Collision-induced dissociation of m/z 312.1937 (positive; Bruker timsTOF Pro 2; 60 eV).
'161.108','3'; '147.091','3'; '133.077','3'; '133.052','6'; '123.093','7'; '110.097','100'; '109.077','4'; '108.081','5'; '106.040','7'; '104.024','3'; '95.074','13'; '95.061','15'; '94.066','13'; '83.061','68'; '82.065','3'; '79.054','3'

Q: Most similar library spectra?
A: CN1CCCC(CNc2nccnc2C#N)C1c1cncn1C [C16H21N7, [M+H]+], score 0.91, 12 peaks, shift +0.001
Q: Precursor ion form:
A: [M+H]+
Q: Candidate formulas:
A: C13H30NO5P (+0.8 ppm), C16H21N7 (+1.9 ppm), C13H25N7S (-9.0 ppm); 22 CHNOPSFCl formulas within 10 ppm
Q: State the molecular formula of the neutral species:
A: C16H21N7
Q: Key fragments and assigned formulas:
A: 110.097 C7H12N+; 95.061 C5H7N2+; 83.061 C4H7N2+
Q: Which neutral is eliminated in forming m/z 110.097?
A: C9H10N6
Q: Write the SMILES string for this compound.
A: CN1CCCC(CNc2cnc(C#N)cn2)C1c1cncn1C
